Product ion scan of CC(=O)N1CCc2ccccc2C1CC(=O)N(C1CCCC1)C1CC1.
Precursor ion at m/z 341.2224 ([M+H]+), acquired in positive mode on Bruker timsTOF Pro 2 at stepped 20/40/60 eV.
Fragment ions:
m=341.222 h=3 C21H29N2O2+
m=216.103 h=26 C13H14NO2+
m=174.092 h=55 C11H12NO+
m=132.082 h=100 C9H10N+
m=117.058 h=3 C8H7N+
m=105.071 h=3 C8H9+
Ion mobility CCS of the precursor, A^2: 184.1
